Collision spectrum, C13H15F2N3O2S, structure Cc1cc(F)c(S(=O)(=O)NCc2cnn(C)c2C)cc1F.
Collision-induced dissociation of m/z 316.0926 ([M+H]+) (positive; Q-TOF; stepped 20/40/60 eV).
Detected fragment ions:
major, over 30% at m/z 316.093 109.076 97.077.
moderate, 5 to 30% at m/z 190.998 143.031 127.036 124.087 82.066.
minor, up to 5% at m/z 220.024 155.042 115.036 107.061 107.030 101.020 83.062 80.050.
CCS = 171.8
